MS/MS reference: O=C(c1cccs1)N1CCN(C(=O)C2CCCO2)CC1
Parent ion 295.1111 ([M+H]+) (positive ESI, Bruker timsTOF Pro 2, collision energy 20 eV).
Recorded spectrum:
110.9902 100 C5H3OS+
197.0748 95 C9H13N2OS+
295.1114 80 C14H19N2O3S+
71.0493 17 C4H7O+
199.0717 7
277.1012 3 C14H17N2O2S+
211.1082 3 C10H15N2O3+
154.0317 3 C7H8NOS+
CCS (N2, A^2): 166.2
